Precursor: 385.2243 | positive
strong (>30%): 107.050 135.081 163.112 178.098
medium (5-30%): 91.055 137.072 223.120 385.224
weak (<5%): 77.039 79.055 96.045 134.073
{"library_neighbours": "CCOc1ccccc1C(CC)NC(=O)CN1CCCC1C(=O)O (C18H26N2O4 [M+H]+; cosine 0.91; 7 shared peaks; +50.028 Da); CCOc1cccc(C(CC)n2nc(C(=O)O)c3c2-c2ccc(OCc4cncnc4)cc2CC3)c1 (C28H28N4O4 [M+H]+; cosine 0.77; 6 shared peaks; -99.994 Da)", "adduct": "[M+H]+", "formula": "C21H28N4O3", "precursor_ion": "C21H29N4O3+", "fragments": "163.112 C11H15O+; 135.081 C9H11O+; 107.050 C7H7O+", "diagnostic_ions": "91.055 = benzyl/tropylium, 77.039 = phenyl", "smiles": "CCOc1ccccc1C(CC)NC(=O)CN1CCc2ncnc(OC)c2C1", "instrument": "Bruker timsTOF Pro 2", "collision_energy": "20/40/60 eV combined", "ccs": "201.6"}
